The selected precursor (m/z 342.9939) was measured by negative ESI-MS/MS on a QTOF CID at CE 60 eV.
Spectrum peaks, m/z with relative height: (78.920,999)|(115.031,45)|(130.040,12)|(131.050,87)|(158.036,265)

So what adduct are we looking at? [M-H]-. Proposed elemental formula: C13H9BrN6O. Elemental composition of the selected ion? C13H8BrN6O-. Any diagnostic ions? 78.920 = bromide. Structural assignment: O=C(Nc1ccc(-n2cnnn2)cc1)c1cncc(Br)c1. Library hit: 5-bromo-N-[4-(1H-1,2,3,4-tetrazol-1-yl)phenyl]pyridine-3-carboxamide.
